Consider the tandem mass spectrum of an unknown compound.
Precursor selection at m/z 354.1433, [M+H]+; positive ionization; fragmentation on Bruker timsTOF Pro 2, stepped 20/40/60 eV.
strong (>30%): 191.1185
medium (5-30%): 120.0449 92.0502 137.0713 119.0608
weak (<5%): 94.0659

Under [M+H]+, neutral M equals 354.1433 - 1.0073 = 353.1360 Da.
Of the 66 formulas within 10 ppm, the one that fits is C17H18F3N3O2 (+2.6 ppm, RDBE 9).
Product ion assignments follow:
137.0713 C7H9N2O+, loss of C10H10F3NO
120.0449 C7H6NO+, loss of C10H13F3N2O
119.0608 C7H7N2+, loss of C10H12F3NO2
With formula C17H18F3N3O2, the structure that explains the spectrum is Cc1ncccc1C(=O)NC(C)(C)COc1ccc(C(F)(F)F)cn1.
